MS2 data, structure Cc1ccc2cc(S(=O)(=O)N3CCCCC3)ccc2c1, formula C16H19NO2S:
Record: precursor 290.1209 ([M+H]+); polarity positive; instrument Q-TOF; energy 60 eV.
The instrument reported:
strong [over 30%]: m/z 115.055 / 141.070 [C11H9+]
medium [5 to 30%]: m/z 84.081 [C5H10N+]
weak [up to 5%]: m/z 91.055 / 139.055 [C11H7+] / 140.061 [C11H8+]
Collision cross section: 165.8
